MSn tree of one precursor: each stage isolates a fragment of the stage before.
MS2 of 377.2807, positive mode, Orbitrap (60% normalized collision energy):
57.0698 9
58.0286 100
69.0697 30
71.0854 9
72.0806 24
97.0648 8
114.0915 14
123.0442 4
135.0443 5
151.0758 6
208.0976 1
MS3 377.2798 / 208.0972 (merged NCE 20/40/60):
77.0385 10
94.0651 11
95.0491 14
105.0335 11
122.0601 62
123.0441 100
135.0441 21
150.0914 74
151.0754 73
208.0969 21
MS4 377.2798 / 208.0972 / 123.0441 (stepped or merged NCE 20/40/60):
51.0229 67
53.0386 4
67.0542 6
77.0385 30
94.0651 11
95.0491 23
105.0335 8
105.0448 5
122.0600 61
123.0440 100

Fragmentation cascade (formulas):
C22H37N2O3+, minus C11H23N gives C11H14NO3+
{"adduct": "[M+H]+", "formula": "C22H36N2O3", "smiles": "CC(C)(C)NC(=O)COc1ccc(CNC2CCC(C)CC2)cc1OCC"}
